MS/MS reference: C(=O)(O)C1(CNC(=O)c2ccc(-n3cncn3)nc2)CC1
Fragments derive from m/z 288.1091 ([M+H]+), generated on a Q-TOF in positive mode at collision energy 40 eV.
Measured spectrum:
78.035:3 91.030:5 99.045:4 118.041:8 119.049:8 121.040:4 124.040:8 133.040:10 146.036:83 148.051:8 163.062:21 175.062:100 217.109:3 233.103:4 243.087:7 261.099:33
